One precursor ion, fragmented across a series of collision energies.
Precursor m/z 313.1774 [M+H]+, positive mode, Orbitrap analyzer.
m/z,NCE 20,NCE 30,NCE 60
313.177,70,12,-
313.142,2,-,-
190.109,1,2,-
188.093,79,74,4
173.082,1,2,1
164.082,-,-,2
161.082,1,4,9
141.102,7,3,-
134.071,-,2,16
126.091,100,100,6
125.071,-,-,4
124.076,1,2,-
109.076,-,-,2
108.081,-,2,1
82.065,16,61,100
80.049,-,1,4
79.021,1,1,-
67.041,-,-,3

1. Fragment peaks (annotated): 188.093 C9H10N5+; 134.071 C7H8N3+; 82.065 C5H8N+
2. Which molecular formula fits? C16H20N6O
3. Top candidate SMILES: Cc1cc(C)n2ncc(-c3noc(CCC4CCNC4)n3)c2n1
